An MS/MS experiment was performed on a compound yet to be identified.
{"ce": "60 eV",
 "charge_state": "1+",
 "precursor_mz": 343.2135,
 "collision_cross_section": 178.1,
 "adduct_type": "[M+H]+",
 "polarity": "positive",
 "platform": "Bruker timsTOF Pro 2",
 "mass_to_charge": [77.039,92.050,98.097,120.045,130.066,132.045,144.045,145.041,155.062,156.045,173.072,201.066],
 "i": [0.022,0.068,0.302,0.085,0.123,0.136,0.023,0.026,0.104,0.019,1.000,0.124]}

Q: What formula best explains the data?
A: C19H26N4O2
Q: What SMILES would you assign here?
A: CN(C)CC1CCN(C(=O)CCc2nc3ccccc3c(=O)[nH]2)CC1
